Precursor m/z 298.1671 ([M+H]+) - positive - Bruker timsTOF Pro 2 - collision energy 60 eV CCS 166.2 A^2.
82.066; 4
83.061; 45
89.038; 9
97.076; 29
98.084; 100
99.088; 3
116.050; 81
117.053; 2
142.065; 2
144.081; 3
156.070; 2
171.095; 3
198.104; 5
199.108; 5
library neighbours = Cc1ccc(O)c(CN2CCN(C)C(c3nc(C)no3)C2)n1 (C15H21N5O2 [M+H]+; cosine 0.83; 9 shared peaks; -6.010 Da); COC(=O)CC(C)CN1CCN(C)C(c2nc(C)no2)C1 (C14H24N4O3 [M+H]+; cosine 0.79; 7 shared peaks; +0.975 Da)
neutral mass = 297.1590
candidate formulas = C16H19N5O (+2.9 ppm), C15H24ClN3O (-3.3 ppm), C10H21F2N5O3 (-4.8 ppm), C8H23N7O3S (+5.1 ppm), C13H25F2NO2S (+8.1 ppm); 19 CHNOPSFCl formulas within 10 ppm
formula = C16H19N5O
smiles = Cc1noc(C2CN(Cc3ccccc3C#N)CCN2C)n1
